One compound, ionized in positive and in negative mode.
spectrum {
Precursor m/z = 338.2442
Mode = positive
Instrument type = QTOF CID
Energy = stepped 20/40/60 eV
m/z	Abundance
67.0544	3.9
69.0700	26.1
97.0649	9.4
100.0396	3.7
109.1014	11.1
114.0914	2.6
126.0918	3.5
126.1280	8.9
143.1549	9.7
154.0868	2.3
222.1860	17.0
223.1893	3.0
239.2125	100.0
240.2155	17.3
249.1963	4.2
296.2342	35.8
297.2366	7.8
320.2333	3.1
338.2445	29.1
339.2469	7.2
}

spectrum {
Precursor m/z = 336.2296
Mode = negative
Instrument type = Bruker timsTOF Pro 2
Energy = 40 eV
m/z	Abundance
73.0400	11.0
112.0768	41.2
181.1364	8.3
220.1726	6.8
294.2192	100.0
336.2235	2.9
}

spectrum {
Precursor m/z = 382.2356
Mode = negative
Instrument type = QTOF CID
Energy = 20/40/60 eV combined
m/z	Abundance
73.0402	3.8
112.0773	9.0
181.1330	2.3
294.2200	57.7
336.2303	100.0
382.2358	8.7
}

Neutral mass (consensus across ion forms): 337.2369 from 338.2442 as [M+H]+, 337.2369 from 336.2296 as [M-H]-, 337.2374 from 382.2356 as [M+HCOO]-
Formula: C18H31N3O3
Fragments: from the [M-H]- precursor, 294.2192 C16H28N3O2-; 220.1726 C14H22NO-; 181.1364 C10H17N2O-; 112.0768 C6H10NO-; 73.0400 C2H5N2O-
Smiles: CC(=O)NCC(=O)NCC1CCC(CNC(=O)C2(C)CCC2)CC1
Name: 1-methyl-N-{[(1r,4r)-4-[(2-acetamidoacetamido)methyl]cyclohexyl]methyl}cyclobutane-1-carboxamide
